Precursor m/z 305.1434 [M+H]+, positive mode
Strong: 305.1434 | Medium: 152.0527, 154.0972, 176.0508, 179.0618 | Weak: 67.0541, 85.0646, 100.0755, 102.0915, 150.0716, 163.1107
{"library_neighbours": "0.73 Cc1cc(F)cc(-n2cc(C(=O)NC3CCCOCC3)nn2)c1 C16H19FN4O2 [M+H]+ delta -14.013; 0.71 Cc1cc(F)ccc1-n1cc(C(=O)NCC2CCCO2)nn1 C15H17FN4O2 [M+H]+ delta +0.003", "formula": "C15H20N4OS", "fragments": "154.0972 C7H12N3O+, 152.0527 C8H10NS+", "rdbe": "8", "groups": "methoxy; thiazole; pyrimidine", "smiles": "COc1nc(C)cc(N(C)Cc2nc3c(s2)CCCC3)n1", "instrument": "Orbitrap ID-X", "collision_energy": "NCE 20"}
